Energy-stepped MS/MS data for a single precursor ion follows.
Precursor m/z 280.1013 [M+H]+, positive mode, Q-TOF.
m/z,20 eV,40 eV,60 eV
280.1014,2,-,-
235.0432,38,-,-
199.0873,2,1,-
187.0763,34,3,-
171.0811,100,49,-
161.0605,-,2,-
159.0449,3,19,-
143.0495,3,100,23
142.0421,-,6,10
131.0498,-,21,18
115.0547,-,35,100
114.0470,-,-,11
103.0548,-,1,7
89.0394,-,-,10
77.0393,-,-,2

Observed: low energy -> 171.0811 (C12H11O+) base peak; high energy -> 115.0547 (C9H7+) base peak.
fragments: 235.0432 C12H11O3S+, 171.0811 C12H11O+, 143.0495 C10H7O+, 142.0421 C10H6O+, 115.0547 C9H7+, 114.0470 C9H6+
formula: C14H17NO3S
smiles: CCOc1ccc2cc(S(=O)(=O)N(C)C)ccc2c1
